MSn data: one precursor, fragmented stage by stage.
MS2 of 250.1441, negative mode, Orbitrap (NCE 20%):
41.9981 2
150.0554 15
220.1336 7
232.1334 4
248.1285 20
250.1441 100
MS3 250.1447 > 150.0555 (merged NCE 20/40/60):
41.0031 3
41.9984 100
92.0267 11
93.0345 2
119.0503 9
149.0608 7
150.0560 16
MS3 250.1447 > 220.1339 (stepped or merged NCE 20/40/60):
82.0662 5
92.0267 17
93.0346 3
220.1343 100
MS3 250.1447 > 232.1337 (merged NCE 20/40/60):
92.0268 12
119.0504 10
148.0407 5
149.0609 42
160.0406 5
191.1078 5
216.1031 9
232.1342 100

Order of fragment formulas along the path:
C14H20NO3- -(C6H12O)-> C8H8NO2-
C14H20NO3- -(CH2O)-> C13H18NO2-
C14H20NO3- -(H2O)-> C14H18NO2-
ADDUCT	[M-H]-
FORMULA	C14H21NO3
SMILES	COc1cccc(C(=O)NC(CO)CC(C)C)c1
